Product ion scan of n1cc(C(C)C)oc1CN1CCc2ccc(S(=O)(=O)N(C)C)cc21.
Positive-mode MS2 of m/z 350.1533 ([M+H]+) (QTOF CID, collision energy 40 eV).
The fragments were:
239.0857|100 [C11H15N2O2S+]; 124.0764|39 [C7H10NO+]; 131.0736|25 [C9H9N+]; 241.1345|18 [C15H17N2O+]; 132.0811|17 [C9H10N+]; 82.0660|16 [C5H8N+]; 213.1394|14 [C14H17N2+]; 226.1112|14 [C14H14N2O+]
